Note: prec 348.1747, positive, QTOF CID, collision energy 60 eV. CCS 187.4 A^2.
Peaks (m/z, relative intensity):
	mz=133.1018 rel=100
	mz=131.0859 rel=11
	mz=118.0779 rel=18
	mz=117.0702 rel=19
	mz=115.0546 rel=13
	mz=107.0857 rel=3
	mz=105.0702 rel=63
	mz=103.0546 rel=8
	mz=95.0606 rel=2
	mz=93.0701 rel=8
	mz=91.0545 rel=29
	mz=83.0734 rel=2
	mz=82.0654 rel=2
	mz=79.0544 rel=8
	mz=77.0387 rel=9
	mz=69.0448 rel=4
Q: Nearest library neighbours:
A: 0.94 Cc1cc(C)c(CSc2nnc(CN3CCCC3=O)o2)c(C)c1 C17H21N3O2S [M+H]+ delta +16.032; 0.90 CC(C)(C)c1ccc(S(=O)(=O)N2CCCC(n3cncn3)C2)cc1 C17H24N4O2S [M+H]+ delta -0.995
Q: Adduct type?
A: [M+H]+
Q: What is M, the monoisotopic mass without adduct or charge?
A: 347.1667
Q: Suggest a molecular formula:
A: C18H25N3O2S
Q: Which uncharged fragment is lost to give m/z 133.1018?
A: C8H13N3O2S
Q: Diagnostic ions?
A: 77.0387 = phenyl
Q: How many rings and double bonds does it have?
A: 8
Q: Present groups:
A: sulfonamide; benzene ring; piperidine; imidazole
Q: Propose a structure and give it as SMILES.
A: Cc1cc(C)c(C)c(S(=O)(=O)N2CCC(n3ccnc3)CC2)c1C
